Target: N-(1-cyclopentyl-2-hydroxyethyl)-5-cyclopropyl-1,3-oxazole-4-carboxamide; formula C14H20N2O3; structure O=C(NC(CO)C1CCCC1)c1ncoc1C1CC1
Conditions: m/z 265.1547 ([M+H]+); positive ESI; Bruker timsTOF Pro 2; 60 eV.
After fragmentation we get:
mz,intensity,formula
78.034,21,C5H4N+
80.050,100,C5H6N+
91.055,17,C7H7+
93.071,18,C7H9+
94.029,20,C5H4NO+
95.086,24,C7H11+
108.045,100,C6H6NO+
136.039,32,C7H6NO2+
